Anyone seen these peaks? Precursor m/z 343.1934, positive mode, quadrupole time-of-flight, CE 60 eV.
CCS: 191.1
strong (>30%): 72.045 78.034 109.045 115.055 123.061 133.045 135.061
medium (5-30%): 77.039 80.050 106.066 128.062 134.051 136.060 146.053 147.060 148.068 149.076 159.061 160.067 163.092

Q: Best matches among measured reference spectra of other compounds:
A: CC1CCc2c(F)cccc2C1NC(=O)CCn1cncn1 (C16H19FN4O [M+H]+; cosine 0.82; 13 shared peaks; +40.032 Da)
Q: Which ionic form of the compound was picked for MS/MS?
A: [M+H]+
Q: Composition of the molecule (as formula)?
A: C19H23FN4O
Q: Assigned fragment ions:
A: 135.061 C9H8F+, 133.045 C9H6F+, 123.061 C8H8F+, 109.045 C7H6F+, 72.045 C3H6NO+
Q: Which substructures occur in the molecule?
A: amide; benzene ring; piperidine; aryl fluoride
Q: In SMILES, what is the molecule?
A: Cc1cc(F)ccc1C1CCN(c2ccc(C(=O)N(C)C)nn2)CC1
